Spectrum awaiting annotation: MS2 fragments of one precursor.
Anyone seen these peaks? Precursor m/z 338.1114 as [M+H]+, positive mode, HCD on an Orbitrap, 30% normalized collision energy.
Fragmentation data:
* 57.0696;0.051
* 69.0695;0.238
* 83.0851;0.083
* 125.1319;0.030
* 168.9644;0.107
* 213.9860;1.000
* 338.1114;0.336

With [M+H]+ as the ion type, we get M = 338.1114 - 1.0073 = 337.1041.
Elemental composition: C17H24BrNO, 0.0 ppm, RDBE 6.
Peak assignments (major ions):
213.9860 C8H9BrNO+, loss of C9H16
168.9644 C7H6Br+, loss of C10H19NO
125.1319 C9H17+, loss of C8H8BrNO
83.0851 C6H11+, loss of C11H14BrNO
69.0695 C5H9+, loss of C12H16BrNO
57.0696 C4H9+, loss of C13H16BrNO; butyl cation
Pretty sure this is N(C(=O)Cc1ccc(Br)cc1)C1CC(C)CC(C)(C)C1 - formula checks out as C17H24BrNO.
